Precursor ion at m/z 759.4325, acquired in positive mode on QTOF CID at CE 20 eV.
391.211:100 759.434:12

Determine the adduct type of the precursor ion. [2M+Na]+
Which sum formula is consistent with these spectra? C21H28N4O2
MS2 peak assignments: 391.211 C21H28N4NaO2+
